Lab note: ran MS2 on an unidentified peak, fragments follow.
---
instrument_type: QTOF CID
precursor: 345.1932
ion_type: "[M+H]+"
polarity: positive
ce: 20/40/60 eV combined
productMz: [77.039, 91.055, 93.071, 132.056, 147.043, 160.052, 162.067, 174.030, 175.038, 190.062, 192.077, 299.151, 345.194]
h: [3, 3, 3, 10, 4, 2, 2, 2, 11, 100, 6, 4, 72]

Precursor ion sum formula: C18H25N4O3+
Key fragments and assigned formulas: 299.151 C16H19N4O2+, 192.077 C9H10N3O2+, 190.062 C9H8N3O2+, 147.043 C9H7O2+, 132.056 C7H6N3+, 91.055 C7H7+, 77.039 C6H5+
The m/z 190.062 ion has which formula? C9H8N3O2+
Which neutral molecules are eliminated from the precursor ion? C2H6O (ethanol) to 299.151
Formula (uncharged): C18H24N4O3
Total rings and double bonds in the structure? 9
Annotation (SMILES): CCOC1CC2(CCN(C(=O)c3cnc4c(cnn4C)c3OC)C2)C1
